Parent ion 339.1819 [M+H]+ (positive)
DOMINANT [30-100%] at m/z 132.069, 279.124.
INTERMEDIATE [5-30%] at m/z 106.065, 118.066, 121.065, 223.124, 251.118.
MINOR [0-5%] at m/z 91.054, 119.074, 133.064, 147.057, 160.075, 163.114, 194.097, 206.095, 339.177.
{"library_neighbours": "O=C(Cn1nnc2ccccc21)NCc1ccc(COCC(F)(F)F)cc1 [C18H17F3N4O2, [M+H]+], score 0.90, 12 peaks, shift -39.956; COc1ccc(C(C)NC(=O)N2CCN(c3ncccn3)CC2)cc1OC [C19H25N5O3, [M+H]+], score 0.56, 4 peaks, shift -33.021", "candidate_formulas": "C19H22N4O2 (+1.0 ppm), C19H30OS2 (+2.4 ppm), C9H23FN10OS (-4.4 ppm), C16H28F2O3S (+5.6 ppm), C17H32Cl2O2 (-9.8 ppm); 39 CHNOPSFCl formulas within 10 ppm", "formula": "C19H22N4O2", "fragments": "279.124 C16H15N4O+; 163.114 C11H15O+; 121.065 C8H9O+; 118.066 C8H8N+; 106.065 C7H8N+", "groups": "amide, benzene ring", "smiles": "C(C)(C)OCc1ccc(CNC(=O)Cn2nnc3ccccc32)cc1", "instrument": "Bruker timsTOF Pro 2", "collision_energy": "20 eV", "ccs": "171.5"}
